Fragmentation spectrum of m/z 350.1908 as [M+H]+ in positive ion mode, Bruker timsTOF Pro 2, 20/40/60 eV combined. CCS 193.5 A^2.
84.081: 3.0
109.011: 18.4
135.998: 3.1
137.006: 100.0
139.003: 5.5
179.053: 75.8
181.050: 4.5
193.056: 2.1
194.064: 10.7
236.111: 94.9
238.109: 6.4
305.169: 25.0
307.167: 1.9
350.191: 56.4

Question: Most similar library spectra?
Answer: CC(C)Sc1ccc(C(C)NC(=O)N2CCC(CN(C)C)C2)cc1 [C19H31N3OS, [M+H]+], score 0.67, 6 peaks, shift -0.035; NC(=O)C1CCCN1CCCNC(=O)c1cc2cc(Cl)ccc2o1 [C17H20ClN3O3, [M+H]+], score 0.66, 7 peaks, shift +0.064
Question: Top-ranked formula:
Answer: C18H27N3O2S
Question: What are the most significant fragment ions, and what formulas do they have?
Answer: 305.169 C17H25N2OS+; 236.111 C13H18NOS+; 179.053 C10H11OS+; 137.006 C7H5OS+; 109.011 C6H5S+
Question: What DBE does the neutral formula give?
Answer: 7
Question: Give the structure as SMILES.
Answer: CC(C)Sc1ccc(C(=O)NCCCN2CCCC2C(N)=O)cc1
